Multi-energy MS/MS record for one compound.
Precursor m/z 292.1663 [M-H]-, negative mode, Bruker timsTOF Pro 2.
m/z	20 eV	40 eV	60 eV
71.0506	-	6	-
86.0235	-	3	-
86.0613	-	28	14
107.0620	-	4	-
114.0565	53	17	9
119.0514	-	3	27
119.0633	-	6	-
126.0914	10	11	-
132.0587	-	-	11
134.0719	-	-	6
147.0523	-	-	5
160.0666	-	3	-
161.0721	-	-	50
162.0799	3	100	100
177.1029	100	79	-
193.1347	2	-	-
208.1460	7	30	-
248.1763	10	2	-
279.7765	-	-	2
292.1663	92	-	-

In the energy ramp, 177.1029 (C10H13N2O-) starts as the base peak and 162.0799 (C9H10N2O-) ends as it.
- Composition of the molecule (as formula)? C15H23N3O3
- Which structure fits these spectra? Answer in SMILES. Cc1c(CC(C)C(=O)N(CC(=O)O)C2CC2)c(C)nn1C
- Name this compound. 2-{N-cyclopropyl-2-[(1,3,5-trimethyl-1H-pyrazol-4-yl)methyl]propanamido}acetic acid
